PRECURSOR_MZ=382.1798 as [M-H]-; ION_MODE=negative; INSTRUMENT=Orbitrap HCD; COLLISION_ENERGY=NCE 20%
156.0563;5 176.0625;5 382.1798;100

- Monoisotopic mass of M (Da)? 383.1870
- Formula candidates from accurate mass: C19H22FN7O (+0.2 ppm), C20H30ClNO4 (+1.9 ppm), C18H32ClF2NOS (+2.5 ppm), C18H27ClFN5O (-4.5 ppm); 33 CHNOPSFCl formulas within 5 ppm
- Elemental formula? C19H22FN7O
- 2D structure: Cc1nc(C(=O)N(C)C)nc(N2CCC(Nc3ncc(C#N)cc3F)C2)c1C
